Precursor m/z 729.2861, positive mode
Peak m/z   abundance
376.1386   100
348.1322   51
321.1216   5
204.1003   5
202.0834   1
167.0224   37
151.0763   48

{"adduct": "[2M+Na]+", "neutral_mass": "353.1488", "formula": "C18H19N5O3", "smiles": "COc1ccc(CN(C)C(=O)c2ccccc2-n2cnnn2)c(OC)c1", "name": "N-[(2,4-dimethoxyphenyl)methyl]-N-methyl-2-(1H-1,2,3,4-tetrazol-1-yl)benzamide", "instrument": "Bruker timsTOF Pro 2", "collision_energy": "40 eV", "ccs": "246.3"}
